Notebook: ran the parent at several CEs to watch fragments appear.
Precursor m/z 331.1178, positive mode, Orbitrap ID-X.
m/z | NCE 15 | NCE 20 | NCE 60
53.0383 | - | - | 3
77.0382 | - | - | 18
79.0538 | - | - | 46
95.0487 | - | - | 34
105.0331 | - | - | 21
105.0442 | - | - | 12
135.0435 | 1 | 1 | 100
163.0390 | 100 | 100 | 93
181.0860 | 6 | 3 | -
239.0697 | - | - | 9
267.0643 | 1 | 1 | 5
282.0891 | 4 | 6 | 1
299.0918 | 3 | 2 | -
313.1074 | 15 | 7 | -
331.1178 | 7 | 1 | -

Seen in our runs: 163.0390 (C9H7O3+) tops the low-energy scan, 135.0435 (C8H7O2+) tops the high-energy scan.
Adduct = [M+H-H2O]+
Fragments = 313.1074 C18H17O5+, 163.0390 C9H7O3+, 135.0435 C8H7O2+, 105.0331 C7H5O+, 95.0487 C6H7O+, 79.0538 C6H7+, 77.0382 C6H5+
Formula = C18H20O7
Smiles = COc1cc(C(O)c2cc3c(cc2CO)OCO3)cc(OC)c1OC
Name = [6-(hydroxymethyl)-1,3-benzodioxol-5-yl](3,4,5-trimethoxyphenyl)methanol
